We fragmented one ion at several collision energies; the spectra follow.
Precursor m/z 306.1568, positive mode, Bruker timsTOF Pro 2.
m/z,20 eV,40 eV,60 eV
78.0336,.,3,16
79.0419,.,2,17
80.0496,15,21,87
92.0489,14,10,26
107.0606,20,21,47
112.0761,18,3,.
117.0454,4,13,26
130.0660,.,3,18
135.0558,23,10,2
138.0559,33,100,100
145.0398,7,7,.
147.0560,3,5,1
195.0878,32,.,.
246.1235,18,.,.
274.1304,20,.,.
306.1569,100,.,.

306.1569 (C14H20N5O3+) is most intense at low collision energy but is overtaken by 138.0559 (C7H8NO2+) at high collision energy.
- Precursor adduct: [M+H]+
- Which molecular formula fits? C14H19N5O3
- SMILES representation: COC1CN(C(=O)c2cc(C(C)C)on2)CC1c1c[nH]nn1
- Structure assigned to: 4-[(3S,4S)-4-methoxy-1-[5-(propan-2-yl)-1,2-oxazole-3-carbonyl]pyrrolidin-3-yl]-1H-1,2,3-triazole
